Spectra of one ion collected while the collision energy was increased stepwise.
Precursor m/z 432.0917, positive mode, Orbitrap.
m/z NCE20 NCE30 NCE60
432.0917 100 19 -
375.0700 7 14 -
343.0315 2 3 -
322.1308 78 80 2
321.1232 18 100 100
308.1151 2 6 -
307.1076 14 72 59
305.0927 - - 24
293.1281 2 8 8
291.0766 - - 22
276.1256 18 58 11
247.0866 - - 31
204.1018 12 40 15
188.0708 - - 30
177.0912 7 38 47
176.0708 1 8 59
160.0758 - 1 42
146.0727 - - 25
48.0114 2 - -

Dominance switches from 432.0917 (C20H23BrN3O3+) to 321.1232 (C19H17N2O3+) across the collision energy range.
Q: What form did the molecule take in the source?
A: [M+H]+
Q: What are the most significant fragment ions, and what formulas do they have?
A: 375.0700 C18H20BrN2O2+; 322.1308 C19H18N2O3+; 321.1232 C19H17N2O3+; 307.1076 C18H15N2O3+; 305.0927 C18H13N2O3+; 291.0766 C17H11N2O3+; 276.1256 C18H16N2O+; 204.1018 C12H14NO2+
Q: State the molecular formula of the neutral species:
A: C20H22BrN3O3
Q: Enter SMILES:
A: CNC(=O)N1N=C(c2ccc(Br)cc2)c2cc(OC)c(OC)cc2CC1C
